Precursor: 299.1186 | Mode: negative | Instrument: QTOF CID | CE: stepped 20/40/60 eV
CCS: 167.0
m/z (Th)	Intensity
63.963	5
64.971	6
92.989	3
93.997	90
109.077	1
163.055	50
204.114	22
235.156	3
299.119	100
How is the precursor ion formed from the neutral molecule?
[M-H]-
Give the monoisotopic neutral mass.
300.1256
Ion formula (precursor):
C12H19N4O3S-
For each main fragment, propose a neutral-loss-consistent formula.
204.114 C11H14N3O-, 163.055 C5H11N2O2S-, 93.997 CH4NO2S-
Which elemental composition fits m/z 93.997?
CH4NO2S-
From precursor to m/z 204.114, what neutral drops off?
CH5NO2S
What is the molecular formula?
C12H20N4O3S
Index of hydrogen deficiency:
5
Structural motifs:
amide, sulfonamide, pyrrolidine, pyrazole
Structure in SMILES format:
CNS(=O)(=O)C1CCN(C(=O)c2cn[nH]c2C(C)C)C1
